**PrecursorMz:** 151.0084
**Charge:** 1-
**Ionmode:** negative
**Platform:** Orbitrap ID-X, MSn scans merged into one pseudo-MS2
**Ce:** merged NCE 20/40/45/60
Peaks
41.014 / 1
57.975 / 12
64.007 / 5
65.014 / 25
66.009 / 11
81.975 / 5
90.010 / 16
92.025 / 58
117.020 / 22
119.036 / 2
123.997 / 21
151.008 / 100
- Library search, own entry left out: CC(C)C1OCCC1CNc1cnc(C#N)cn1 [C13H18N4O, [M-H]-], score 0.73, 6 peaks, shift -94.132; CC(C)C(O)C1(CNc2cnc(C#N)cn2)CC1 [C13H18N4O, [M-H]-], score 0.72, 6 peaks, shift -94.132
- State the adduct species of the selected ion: [M-H]-
- Write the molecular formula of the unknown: C5H4N4S
- Identify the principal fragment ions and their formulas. 117.020 C5HN4-
- Loss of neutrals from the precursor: H2S (hydrogen sulfide) to 117.020
- What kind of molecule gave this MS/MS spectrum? Organoheterocyclic compounds > Imidazopyrimidines > Purines and purine derivatives
- What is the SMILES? Sc1ncnc2nc[nH]c12
- Compound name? mercaptopurine
